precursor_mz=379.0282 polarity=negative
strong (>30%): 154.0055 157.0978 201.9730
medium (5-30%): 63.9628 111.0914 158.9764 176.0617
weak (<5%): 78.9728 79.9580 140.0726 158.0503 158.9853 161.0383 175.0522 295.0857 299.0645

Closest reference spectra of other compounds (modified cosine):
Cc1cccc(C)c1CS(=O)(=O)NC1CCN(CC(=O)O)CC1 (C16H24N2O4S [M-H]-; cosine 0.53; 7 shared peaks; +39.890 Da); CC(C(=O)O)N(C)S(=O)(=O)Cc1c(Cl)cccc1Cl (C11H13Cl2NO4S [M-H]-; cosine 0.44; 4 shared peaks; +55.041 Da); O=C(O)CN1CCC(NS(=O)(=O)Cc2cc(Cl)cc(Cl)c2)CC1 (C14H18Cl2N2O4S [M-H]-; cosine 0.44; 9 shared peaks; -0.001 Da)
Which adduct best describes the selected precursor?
[M-H]-
Write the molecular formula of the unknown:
C14H18Cl2N2O4S
Formula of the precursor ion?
C14H17Cl2N2O4S-
Functional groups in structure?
carboxylic acid; tertiary amine; sulfonamide; benzene ring; piperidine; aryl chloride
Translate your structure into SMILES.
O=C(O)CN1CCC(NS(=O)(=O)Cc2c(Cl)cccc2Cl)CC1
Instrument:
Bruker timsTOF Pro 2
CE:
40 eV
CCS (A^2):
179.8
